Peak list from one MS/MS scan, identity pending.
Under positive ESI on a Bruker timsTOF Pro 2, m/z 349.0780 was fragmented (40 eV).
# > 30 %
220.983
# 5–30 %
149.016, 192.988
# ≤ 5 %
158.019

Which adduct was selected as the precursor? [M+H]+. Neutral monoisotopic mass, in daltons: 348.0699. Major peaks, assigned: 220.983 C11H6ClOS+, 192.988 C10H6ClS+. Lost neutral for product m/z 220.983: C6H12N2O. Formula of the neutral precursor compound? C17H17ClN2O2S. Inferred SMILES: CN1CC(NC(=O)c2csc(-c3ccc(Cl)cc3)c2)CCC1=O.
